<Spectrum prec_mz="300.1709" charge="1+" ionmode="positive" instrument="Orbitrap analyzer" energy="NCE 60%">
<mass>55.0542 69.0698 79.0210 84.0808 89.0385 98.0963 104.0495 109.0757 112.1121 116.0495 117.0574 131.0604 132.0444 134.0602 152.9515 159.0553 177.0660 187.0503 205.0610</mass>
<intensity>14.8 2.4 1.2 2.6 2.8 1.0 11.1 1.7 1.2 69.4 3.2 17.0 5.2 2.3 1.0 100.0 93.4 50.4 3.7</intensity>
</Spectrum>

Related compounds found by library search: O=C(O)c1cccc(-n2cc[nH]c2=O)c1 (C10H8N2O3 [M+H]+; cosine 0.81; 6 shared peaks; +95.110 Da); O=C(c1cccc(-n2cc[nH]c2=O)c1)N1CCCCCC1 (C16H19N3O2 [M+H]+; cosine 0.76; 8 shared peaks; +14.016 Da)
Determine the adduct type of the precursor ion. [M+H]+
Candidate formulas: C8H23FN7O2P (+0.5 ppm), C17H21N3O2 (+0.8 ppm), C12H22ClN7 (+3.7 ppm); 11 CHNOPSFCl formulas within 5 ppm
What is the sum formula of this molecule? C17H21N3O2
Count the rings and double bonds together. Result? 9
Which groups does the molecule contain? amide; benzene ring; imidazole
Predicted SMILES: CC1CCCN(C(=O)c2cccc(-n3cc[nH]c3=O)c2)CC1
